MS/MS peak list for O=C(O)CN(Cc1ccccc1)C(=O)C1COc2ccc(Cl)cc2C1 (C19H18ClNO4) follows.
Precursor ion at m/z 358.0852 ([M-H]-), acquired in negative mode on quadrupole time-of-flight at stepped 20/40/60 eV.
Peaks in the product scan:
118.066 2 C8H8N-
126.996 2 C6H4ClO-
140.003 3 C7H5ClO-
164.072 100 C9H10NO2-
165.012 2 C9H6ClO-
167.027 3 C9H8ClO-
181.043 10 C10H10ClO-
193.006 5 C10H6ClO2-
257.074 3
314.095 23 C18H17ClNO2-
358.085 14 C19H17ClNO4-
Ion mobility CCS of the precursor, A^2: 182.9
